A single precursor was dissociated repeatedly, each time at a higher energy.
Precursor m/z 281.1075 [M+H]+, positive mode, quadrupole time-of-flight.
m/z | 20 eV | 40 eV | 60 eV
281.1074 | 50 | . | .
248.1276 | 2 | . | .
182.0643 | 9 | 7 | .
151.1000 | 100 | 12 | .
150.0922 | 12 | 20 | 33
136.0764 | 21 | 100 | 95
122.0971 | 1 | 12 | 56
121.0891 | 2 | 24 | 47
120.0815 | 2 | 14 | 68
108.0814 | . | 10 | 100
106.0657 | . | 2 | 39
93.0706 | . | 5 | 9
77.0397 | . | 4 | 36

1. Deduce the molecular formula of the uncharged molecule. C12H16N4O2S
2. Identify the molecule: 3-{[(4-methoxy-3,5-dimethylpyridin-2-yl)methyl]sulfanyl}-4-methyl-4,5-dihydro-1H-1,2,4-triazol-5-one
3. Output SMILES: COc1c(C)cnc(CSc2n[nH]c(=O)n2C)c1C
